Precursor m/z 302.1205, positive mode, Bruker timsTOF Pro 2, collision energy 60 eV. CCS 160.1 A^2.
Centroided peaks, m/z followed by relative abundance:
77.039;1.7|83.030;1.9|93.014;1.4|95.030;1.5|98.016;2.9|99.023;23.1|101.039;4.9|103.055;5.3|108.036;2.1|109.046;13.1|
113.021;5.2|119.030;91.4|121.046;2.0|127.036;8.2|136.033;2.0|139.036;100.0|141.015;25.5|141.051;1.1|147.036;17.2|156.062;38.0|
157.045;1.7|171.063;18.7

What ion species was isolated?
[M+H]+
Which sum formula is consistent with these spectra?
C14H17F2NO4
Substructure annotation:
ester, amide, methoxy, benzene ring, aryl fluoride
Inferred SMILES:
C(C)(OC)C(=O)NC(C)(C(=O)OC)c1cc(F)ccc1F
